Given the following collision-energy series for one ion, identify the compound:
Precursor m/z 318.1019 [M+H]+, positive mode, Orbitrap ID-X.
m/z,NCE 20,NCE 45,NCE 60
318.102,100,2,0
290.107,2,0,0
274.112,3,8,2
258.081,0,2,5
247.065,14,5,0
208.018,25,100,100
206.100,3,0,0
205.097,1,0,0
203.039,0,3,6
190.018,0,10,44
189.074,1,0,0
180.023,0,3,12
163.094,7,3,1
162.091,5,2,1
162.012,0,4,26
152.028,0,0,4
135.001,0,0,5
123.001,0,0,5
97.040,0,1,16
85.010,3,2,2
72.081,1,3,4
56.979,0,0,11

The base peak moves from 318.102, C14H16N5O2S+, at the lowest energy to 208.018, C8H6N3O2S+, at the highest.
Question: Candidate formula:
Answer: C14H15N5O2S
Question: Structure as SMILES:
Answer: O=C(c1csc(-c2ncccn2)n1)N1CC(=O)N(C)C(C)C1
